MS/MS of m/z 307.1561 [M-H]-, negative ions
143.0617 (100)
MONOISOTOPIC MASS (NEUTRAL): 308.1637. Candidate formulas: C18H20N4O (-1.1 ppm), C15H21FN4O2 (-4.8 ppm), C12H25ClN4O3 (+6.0 ppm), C11H25N4O4P (+6.6 ppm), C18H25FOS (+7.7 ppm); 22 CHNOPSFCl formulas within 10 ppm. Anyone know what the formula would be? C18H20N4O. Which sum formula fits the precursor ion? C18H19N4O-. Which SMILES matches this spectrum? CC(C(=O)NCCn1cccc1)n1ccnc1-c1ccccc1. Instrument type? Bruker timsTOF Pro 2. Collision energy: 60 eV. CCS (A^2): 179.3.
